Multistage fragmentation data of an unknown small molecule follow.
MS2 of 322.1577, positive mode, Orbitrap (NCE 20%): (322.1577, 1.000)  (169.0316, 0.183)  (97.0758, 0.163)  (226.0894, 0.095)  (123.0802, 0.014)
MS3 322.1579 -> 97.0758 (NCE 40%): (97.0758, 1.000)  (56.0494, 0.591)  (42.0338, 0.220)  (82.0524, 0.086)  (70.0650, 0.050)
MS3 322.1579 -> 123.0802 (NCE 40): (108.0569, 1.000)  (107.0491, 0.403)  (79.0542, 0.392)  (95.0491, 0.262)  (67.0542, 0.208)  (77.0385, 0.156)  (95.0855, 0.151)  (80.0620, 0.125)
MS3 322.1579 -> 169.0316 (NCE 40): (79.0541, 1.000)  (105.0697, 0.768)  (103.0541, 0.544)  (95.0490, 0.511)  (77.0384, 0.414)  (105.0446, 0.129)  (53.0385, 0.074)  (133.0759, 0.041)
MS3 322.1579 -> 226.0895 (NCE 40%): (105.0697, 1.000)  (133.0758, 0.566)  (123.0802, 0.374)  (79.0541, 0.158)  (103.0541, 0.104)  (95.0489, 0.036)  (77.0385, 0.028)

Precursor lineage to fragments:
C16H24N3O2S+ -(C11H15NO2S)-> C5H9N2+
C16H24N3O2S+ -(C8H15N3)-> C8H9O2S+
C16H24N3O2S+ -(C5H8N2)-> C11H16NO2S+
{"adduct": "[M+H]+", "formula": "C16H23N3O2S", "smiles": "n1(C(C)CNS(=O)(=O)c2ccc(C)c(C)c2)nc(C)cc1C", "name": "N-[2-(3,5-Dimethyl-pyrazol-1-yl)-propyl]-3,4-dimethyl-benzenesulfonamide"}
